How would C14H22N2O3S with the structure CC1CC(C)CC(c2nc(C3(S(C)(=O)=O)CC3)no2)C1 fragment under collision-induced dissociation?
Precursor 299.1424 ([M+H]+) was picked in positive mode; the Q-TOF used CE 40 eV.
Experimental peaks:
69.0702	100%
111.1178	51%
219.1503	16%
299.1408	4%
83.0607	3%
83.0860	3%
81.0446	2%
